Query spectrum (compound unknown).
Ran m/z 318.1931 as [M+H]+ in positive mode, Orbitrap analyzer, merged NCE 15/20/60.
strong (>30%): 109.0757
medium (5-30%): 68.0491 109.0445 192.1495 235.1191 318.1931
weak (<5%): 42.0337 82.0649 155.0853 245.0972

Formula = C16H23N5O2
Groups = methoxy; tertiary amine; piperidine; pyrazole; pyrimidine
Smiles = COc1cnc(OC2CCN(Cc3cn(C)nc3C)CC2)nc1
